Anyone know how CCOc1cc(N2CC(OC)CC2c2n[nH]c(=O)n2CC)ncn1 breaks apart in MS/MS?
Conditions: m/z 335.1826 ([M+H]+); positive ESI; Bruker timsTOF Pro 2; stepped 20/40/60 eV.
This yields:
> 30 %	162.0673 [C8H8N3O+]	335.1833
5–30 %	118.0311	124.0414	136.0517 [C6H6N3O+]	164.0829 [C8H10N3O+]	194.0936	222.1244	307.1523
≤ 5 %	93.0458 [C5H5N2+]	96.0451 [C5H6NO+]	135.0562 [C7H7N2O+]	168.0777 [C7H10N3O2+]	190.0987	275.1260
CCS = 181.4
